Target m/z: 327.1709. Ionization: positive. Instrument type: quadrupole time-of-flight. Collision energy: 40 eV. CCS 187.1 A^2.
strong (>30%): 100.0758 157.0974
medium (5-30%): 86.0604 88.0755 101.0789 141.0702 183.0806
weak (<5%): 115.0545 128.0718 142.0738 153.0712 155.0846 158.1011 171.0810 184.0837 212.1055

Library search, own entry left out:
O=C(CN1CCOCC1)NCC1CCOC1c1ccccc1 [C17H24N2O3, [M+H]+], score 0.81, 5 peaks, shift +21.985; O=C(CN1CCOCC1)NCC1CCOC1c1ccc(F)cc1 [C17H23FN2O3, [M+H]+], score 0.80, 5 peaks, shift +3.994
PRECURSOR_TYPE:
[M+H]+
Anyone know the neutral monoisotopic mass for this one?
326.1630
Q: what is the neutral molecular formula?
C19H22N2O3
Proposed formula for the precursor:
C19H23N2O3+
Product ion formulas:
183.0806 C13H11O+, 157.0974 C7H13N2O2+, 100.0758 C5H10NO+
Assigned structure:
O=C(CN1CCc2cc(-c3ccccc3)oc2C1)N1CCOCC1
